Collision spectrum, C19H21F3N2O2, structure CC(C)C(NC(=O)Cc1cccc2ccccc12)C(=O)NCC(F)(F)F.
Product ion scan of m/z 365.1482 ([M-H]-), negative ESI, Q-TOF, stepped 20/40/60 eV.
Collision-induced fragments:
68.9960	7
109.0767	2
137.0729	4
141.0715	12
157.0785	4
167.0499	3
177.0848	19
197.0907	100
203.0638	10
223.0702	17
345.1428	17
365.1490	20
CCS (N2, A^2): 183.5
